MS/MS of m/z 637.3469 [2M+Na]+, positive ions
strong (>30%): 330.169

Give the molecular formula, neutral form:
C17H25NO4
Precursor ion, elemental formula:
C34H50N2NaO8+
MS2 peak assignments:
330.169 C17H25NNaO4+
Which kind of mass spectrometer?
Bruker timsTOF Pro 2
Energy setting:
40 eV
Collision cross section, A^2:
256.0
